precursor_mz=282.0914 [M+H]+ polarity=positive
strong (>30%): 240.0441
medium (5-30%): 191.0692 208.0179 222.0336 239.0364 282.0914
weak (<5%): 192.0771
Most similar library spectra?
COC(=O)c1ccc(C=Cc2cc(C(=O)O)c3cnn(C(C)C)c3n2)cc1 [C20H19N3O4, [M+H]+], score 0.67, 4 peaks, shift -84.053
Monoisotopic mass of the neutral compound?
281.0834
Top-ranked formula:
C12H15N3O3S
State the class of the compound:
Organoheterocyclic compounds > Benzimidazoles
Suggested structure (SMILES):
CCC[S+]([O-])c1ccc2nc(NC(=O)OC)[nH]c2c1
Name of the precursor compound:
Ricobendazole
Which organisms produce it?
Penicillium solitum
Instrument:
Orbitrap ID-X
Collision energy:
NCE 20
